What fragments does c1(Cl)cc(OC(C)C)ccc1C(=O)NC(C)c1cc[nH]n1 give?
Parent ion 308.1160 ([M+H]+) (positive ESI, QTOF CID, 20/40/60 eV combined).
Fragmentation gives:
Peak m/z, rel. int.
154.9901, 100
197.0367, 30
95.0610, 26
99.0000, 18
214.0633, 14
126.9948, 9
172.0163, 5
72.9845, 3
